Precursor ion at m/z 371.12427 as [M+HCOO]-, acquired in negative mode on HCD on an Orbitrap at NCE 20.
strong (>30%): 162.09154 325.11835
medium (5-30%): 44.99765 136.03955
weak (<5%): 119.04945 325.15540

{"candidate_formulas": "C14H22F3O3P (+0.6 ppm), C18H18N2O4 (-1.8 ppm), C18H24ClFS (-3.3 ppm), C11H18N8O2S (-3.9 ppm); 28 CHNOPSFCl formulas within 5 ppm", "formula": "C18H18N2O4", "fragments": "325.11835 C18H17N2O4-; 162.09154 C10H12NO-; 136.03955 C7H6NO2-; 44.99765 CHO2-", "groups": "urea; benzene ring; morpholine", "smiles": "O=C(Nc1ccc2c(c1)OCO2)N1CCOC(c2ccccc2)C1"}
